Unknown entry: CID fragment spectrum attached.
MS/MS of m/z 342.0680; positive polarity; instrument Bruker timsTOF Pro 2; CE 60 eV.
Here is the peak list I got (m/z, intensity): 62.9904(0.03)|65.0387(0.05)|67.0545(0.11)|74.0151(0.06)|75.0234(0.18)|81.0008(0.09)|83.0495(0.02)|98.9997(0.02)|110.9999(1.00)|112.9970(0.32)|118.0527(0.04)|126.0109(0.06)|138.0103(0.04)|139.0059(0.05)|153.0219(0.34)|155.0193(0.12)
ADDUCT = [M+H]+
FORMULA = C14H16ClN3O3S
SMILES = CS(=O)(=O)CC1(CNc2nc(-c3ccc(Cl)cc3)no2)CC1
NAME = 3-(4-chlorophenyl)-N-{[1-(methanesulfonylmethyl)cyclopropyl]methyl}-1,2,4-oxadiazol-5-amine
